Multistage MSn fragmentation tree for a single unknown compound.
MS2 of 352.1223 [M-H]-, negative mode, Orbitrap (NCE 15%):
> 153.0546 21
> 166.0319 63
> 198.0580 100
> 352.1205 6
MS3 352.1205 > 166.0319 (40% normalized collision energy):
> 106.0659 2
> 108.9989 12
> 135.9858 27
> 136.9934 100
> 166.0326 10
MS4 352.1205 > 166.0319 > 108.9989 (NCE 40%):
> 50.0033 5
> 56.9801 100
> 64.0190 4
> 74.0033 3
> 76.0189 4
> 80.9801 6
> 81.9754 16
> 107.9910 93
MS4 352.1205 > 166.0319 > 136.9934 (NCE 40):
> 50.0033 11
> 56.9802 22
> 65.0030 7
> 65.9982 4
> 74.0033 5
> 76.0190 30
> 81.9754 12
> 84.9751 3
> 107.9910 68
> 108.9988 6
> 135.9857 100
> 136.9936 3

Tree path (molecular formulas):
C17H22NO5S- -(C9H14O4)-> C8H8NOS- -(C3H5O)-> C5H3NS-
C17H22NO5S- -(C9H14O4)-> C8H8NOS- -(C2H5)-> C6H3NOS-
Question: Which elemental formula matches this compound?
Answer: C17H23NO5S
Question: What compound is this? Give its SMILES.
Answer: CCCc1cc(C(=O)OC)c(NC(=O)C2CCCCC2C(=O)O)s1
Question: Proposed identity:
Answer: 2-({[3-(methoxycarbonyl)-5-propylthien-2-yl]amino}carbonyl)cyclohexanecarboxylic acid
